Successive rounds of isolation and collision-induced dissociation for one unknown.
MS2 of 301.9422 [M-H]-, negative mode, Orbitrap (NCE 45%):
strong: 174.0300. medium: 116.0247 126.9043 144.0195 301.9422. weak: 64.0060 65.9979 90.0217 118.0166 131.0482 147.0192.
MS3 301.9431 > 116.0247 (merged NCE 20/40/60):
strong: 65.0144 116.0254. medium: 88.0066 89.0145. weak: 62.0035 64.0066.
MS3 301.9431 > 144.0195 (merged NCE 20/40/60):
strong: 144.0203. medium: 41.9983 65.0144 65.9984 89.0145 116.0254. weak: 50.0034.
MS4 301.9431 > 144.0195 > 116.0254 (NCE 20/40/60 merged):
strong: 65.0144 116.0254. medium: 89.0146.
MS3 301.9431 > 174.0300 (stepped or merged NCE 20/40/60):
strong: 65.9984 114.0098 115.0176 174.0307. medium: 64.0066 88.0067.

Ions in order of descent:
C8H5IN3O2- -(C2H3IO2)-> C6H2N3-
C8H5IN3O2- -(CH3IO)-> C7H2N3O- -(CO)-> C6H2N3-
C8H5IN3O2- -(HI)-> C8H4N3O2-
formula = C8H6IN3O2
name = METHYL 3-IODO-1H-PYRAZOLO[3,4-B]PYRIDINE-5-CARBOXYLATE
smiles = O=C(OC)c1cnc2n[nH]c(I)c2c1
